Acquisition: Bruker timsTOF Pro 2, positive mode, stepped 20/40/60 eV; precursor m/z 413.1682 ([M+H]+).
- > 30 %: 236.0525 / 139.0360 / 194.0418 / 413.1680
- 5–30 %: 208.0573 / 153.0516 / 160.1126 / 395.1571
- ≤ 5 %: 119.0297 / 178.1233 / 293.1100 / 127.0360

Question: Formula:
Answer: C23H22F2N2O3
Question: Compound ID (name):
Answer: 3-[5-(2,6-difluorophenyl)-1,3-oxazol-2-yl]-1-(2-methyl-6-phenylmorpholin-4-yl)propan-1-one
Question: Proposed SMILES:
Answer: c1(-c2c(F)cccc2F)cnc(CCC(=O)N2CC(C)OC(c3ccccc3)C2)o1
